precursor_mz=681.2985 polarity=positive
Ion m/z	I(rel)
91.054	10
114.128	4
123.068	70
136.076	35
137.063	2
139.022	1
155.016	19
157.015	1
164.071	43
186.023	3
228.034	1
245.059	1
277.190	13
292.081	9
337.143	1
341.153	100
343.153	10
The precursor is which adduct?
[2M+H]+
MolecularFormula:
C16H24N2O4S
Annotate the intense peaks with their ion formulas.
341.153 C16H25N2O4S+; 186.023 C7H8NO3S+; 114.128 C7H16N+
2D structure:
Cn1ccc(CS(=O)(=O)CC(=O)NCC2CCCCC2)cc1=O
Identify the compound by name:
N-(cyclohexylmethyl)-2-[(1-methyl-2-oxo-1,2-dihydropyridin-4-yl)methanesulfonyl]acetamide
Instrument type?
Bruker timsTOF Pro 2
Collision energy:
60 eV
CCS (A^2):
255.7
